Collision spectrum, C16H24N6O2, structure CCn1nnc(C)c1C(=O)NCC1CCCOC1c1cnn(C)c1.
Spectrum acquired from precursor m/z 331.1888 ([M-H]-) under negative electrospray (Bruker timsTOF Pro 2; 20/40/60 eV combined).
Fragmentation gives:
>30% at m/z 331.1872 [C16H23N6O2-].
5-30% at m/z 82.0655 [C5H8N-]	110.0722 [C5H8N3-]	145.0980.
<5% at m/z 220.1083 [C11H14N3O2-]	125.0476 [C4H5N4O-]	220.1037	304.1622.
